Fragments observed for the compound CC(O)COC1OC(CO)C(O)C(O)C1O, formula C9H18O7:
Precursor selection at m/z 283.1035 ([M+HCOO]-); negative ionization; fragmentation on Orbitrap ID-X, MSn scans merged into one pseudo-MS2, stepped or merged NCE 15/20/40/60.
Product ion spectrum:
{"msms": {"43.0188": [0.039, "C2H3O-"],"44.9978": [1.000, "CHO2-"],"55.0188": [0.047, "C3H3O-"],"59.0137": [0.210, "C2H3O2-"],"71.0137": [0.108, "C3H3O2-"],"73.0294": [0.054, "C3H5O2-"],"83.0138": [0.027, "C4H3O2-"],"85.0294": [0.050, "C4H5O2-"],"89.0244": [0.021, "C3H5O3-"],"101.0243": [0.189, "C4H5O3-"],"113.0244": [0.076, "C5H5O3-"],"161.0454": [0.086, "C6H9O5-"],"237.0970": [0.202, "C9H17O7-"],"283.1020": 0.085}}
